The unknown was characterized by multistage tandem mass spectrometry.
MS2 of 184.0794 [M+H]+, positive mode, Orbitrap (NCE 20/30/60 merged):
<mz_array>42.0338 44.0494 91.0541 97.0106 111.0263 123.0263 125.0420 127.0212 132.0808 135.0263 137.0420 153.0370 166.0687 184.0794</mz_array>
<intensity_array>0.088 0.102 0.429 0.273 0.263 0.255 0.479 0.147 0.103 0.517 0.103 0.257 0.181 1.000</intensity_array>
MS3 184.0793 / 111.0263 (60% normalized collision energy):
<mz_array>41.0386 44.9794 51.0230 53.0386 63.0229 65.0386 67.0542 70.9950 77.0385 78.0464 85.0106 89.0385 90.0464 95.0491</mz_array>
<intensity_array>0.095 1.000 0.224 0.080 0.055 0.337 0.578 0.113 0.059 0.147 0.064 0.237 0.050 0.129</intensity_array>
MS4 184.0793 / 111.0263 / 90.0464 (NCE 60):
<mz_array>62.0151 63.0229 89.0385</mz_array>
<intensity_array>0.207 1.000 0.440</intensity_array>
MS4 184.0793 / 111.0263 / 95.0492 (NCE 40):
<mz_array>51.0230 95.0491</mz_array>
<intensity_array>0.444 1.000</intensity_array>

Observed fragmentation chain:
C9H14NOS+, minus C3H7NO gives C6H7S+
Question: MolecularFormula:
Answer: C9H13NOS
Question: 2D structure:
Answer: CNCC1OCCc2ccsc21
Question: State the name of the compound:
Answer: Ulotaront
